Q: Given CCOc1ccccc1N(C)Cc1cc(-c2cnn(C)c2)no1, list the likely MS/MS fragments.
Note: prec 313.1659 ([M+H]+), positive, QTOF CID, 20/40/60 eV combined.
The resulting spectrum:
313.1663 7 C17H21N4O2+
164.1076 12 C10H14NO+
151.0999 100
149.0841 2 C7H9N4+
134.0607 9 C8H8NO+
122.0606 90 C7H8NO+
108.0462 4
95.0495 7 C6H7O+
94.0656 34 C6H8N+
77.0387 4 C6H5+
Collision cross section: 177.2
